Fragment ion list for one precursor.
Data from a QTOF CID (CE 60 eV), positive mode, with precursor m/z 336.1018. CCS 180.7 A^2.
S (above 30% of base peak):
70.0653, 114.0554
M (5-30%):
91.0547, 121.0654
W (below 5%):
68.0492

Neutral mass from [M+H]+: 336.1018 - 1.0073 = 335.0945 Da.
How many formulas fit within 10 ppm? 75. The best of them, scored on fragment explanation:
C15H14F5NO2 +0.2 ppm, 100%
C23H13NO2 -0.3 ppm, 100%
C13H11F2N7O2 +0.9 ppm, 100%
C15H17N3O4S +1.6 ppm, 100%
C10H12F3N7O3 -2.5 ppm, 100%
The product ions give C15H17N3O4S and C23H13NO2 the same support; formula: C15H17N3O4S (+1.6 ppm, RDBE 9).
Major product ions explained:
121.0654 C8H9O+, loss of C7H9N3O3S
114.0554 C5H8NO2+, loss of C10H10N2O2S
91.0547 C7H7+, loss of C8H11N3O4S; benzyl/tropylium
70.0653 C4H8N+, loss of C11H10N2O4S
68.0492 C4H6N+, loss of C11H12N2O4S
Structural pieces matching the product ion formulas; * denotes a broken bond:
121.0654 *Cc1cccc(OC)c1
114.0554 *CCN1CCOC1=O
91.0547 *Cc1cccc(*)c1
Compound: COc1cccc(Cc2nnc(SCCN3CCOC3=O)o2)c1; Formula: C15H17N3O4S
